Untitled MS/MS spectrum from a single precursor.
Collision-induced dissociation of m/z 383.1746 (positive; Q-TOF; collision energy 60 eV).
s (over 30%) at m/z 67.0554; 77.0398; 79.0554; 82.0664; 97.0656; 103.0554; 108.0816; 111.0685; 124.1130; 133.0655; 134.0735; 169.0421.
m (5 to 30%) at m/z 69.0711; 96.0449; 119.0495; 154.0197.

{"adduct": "[M+H]+", "neutral_mass": "382.1659", "precursor_ion": "C19H28ClN2O4+", "fragments": "169.0421 C9H10ClO+; 97.0656 C6H9O+; 79.0554 C6H7+", "diagnostic_ions": "77.0398 = phenyl", "formula": "C19H27ClN2O4", "rdbe": "7", "groups": "methoxy, urea, benzene ring, morpholine, aryl chloride", "smiles": "COc1ccc(CCNC(=O)N2CC(C)OC3(CCOCC3)C2)c(Cl)c1"}
